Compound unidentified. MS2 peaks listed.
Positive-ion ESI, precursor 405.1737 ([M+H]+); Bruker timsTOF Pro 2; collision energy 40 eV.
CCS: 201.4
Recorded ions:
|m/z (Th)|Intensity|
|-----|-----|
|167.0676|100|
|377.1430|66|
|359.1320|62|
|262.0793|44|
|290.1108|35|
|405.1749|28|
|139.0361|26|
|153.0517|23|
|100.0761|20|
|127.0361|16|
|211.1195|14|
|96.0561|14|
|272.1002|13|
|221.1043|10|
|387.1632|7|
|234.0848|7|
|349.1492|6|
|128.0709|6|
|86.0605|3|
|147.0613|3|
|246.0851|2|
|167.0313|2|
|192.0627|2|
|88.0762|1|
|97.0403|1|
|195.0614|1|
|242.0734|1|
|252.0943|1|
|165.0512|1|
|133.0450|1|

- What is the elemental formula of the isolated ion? C20H23F2N4O3+
- Peak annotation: 377.1430 C18H19F2N4O3+, 359.1320 C18H17F2N4O2+, 290.1108 C15H14F2N3O+, 262.0793 C13H10F2N3O+, 167.0676 C10H9F2+
- The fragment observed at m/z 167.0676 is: C10H9F2+
- What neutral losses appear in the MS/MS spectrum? C2H4 (ethylene) to 377.1430
- Give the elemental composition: C20H22F2N4O3
- Annotation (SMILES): n1c(NC(=O)C2(c3ccc(F)cc3F)CCC2)ccn1CC(=O)N1CCOCC1
